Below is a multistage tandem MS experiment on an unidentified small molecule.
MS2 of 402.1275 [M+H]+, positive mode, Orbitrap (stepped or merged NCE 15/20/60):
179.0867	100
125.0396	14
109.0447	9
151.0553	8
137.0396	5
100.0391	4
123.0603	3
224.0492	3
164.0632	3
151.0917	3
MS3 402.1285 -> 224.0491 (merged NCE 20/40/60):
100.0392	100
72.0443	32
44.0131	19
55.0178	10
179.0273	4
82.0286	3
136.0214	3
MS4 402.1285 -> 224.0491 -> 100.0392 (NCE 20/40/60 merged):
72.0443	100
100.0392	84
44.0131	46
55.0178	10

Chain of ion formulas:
C20H21FN3O3S+ -(C11H11FO)-> C9H10N3O2S+
Q: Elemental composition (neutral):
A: C20H20FN3O3S
Q: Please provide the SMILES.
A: CC1(C)CC(NC(=O)CCc2nc(-c3cccs3)no2)c2ccc(F)cc2O1
